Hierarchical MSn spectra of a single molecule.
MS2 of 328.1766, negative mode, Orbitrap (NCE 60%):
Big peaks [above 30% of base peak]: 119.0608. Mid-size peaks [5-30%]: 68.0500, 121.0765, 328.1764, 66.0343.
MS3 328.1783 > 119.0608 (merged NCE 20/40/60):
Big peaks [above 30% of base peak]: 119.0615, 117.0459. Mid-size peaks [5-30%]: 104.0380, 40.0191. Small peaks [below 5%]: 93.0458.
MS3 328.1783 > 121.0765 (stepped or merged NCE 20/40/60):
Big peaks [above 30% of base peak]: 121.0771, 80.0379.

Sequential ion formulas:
C17H22N5O2- -(C10H15N3O2)-> C7H7N2-
C17H22N5O2- -(C10H13N3O2)-> C7H9N2-
{"adduct": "[M-H]-", "formula": "C17H23N5O2", "smiles": "Cn1nc(C2CCCOC2)cc1NC(=O)c1cnc2n1CCCC2"}
